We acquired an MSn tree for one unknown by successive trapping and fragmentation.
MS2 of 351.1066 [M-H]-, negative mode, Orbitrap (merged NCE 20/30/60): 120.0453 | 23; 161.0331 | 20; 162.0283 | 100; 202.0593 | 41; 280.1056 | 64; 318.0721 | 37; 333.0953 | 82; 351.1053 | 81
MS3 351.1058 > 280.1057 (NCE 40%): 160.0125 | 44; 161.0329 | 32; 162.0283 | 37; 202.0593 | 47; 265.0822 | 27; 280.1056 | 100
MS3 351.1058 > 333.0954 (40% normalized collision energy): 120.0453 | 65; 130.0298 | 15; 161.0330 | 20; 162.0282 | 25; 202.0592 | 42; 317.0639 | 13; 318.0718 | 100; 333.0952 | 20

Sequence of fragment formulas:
C16H14F3N4O2- -(C2HNO2)-> C14H13F3N3-
C16H14F3N4O2- -(H2O)-> C16H12F3N4O-
FORMULA	C16H15F3N4O2
SMILES	CC1(C)c2cccc(C(=O)NO)c2CN1c1cnc(C(F)(F)F)cn1
